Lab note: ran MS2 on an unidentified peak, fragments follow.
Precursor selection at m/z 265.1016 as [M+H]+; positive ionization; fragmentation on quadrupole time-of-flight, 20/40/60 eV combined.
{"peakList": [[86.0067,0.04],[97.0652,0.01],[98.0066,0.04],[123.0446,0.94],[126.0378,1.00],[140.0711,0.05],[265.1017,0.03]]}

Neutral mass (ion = [M+H]+): 265.1016 - 1.0073 = 264.0943 Da.
Elemental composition C13H16N2O2S (+4.1 ppm, RDBE 7), picked from 25 formulas within 10 ppm.
Candidate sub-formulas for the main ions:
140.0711 C7H10NO2+, loss of C6H7NS
126.0378 C6H8NS+, loss of C7H9NO2
123.0446 C7H7O2+, loss of C6H10N2S
86.0067 C3H4NS+, loss of C10H13NO2
These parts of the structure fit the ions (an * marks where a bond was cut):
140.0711 *NC(=O)c1c(C)coc1C
126.0378 *C(C)(C)c1nccs1
123.0446 *C(=O)c1c(C)coc1C
86.0067 *c1nccs1
The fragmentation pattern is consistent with Cc1coc(C)c1C(=O)NC(C)(C)c1nccs1, formula C13H16N2O2S.
